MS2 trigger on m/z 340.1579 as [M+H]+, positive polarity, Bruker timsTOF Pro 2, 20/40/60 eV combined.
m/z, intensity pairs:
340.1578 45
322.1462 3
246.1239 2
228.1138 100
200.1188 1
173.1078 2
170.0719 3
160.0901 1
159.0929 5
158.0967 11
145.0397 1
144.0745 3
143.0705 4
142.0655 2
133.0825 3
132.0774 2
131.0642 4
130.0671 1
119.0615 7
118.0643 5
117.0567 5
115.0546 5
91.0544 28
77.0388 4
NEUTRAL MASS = 339.1495
PRECURSOR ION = C18H19FN5O+
FORMULA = C18H18FN5O
GROUPS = amide; benzene ring; pyridine; aryl fluoride
SMILES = Cc1nc(C(=O)Nc2ccc(F)nc2)nn1-c1ccccc1C(C)C
